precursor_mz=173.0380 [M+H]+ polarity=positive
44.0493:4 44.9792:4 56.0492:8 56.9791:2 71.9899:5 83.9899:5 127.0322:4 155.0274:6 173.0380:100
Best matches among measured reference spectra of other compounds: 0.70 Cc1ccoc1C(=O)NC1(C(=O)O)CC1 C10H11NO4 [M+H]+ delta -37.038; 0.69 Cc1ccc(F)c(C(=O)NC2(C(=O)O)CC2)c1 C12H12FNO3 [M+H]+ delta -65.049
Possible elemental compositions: C6H8N2O2S (+0.4 ppm), C5H10ClFO3 (+2.8 ppm), C4H10FO4P (+3.8 ppm); 4 CHNOPSFCl formulas within 5 ppm
Which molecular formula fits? C6H8N2O2S
For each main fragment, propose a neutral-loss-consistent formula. 155.0274 C6H7N2OS+; 127.0322 C5H7N2S+; 83.9899 C3H2NS+; 44.0493 C2H6N+
Structure, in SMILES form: CCNc1nc(C(=O)O)cs1
MS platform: Orbitrap ID-X
Which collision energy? stepped or merged NCE 15/20/45/60
